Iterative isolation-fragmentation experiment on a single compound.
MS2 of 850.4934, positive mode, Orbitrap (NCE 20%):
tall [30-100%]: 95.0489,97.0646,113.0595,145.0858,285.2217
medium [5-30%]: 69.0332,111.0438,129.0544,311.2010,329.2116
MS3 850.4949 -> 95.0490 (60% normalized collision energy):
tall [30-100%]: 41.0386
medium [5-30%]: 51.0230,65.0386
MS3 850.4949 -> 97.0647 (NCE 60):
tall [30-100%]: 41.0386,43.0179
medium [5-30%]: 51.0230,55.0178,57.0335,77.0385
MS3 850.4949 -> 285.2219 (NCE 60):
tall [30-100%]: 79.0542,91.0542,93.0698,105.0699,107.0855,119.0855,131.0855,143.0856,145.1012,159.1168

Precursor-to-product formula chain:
C45H72NO14+ -(C39H65NO13)-> C6H7O+
C45H72NO14+ -(C39H63NO13)-> C6H9O+
C45H72NO14+ -(C25H43NO13)-> C20H29O+
Question: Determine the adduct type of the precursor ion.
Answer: [M+NH4]+
Question: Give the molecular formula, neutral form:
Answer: C45H68O14
Question: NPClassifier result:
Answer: Terpenoids / Steroids
Question: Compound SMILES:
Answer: CC=C(C)C(=O)OC1C2C3(C)CCC(OC4CC(OC)C(OC5OC(C)C(O)C(OC)C5O)C(C)O4)CC3CCC23OC32CCC(C(C)=O)C2(C)C1OC(=O)C(C)=CC
Question: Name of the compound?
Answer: Marsdenoside B
Question: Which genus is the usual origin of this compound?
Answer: Marsdenia
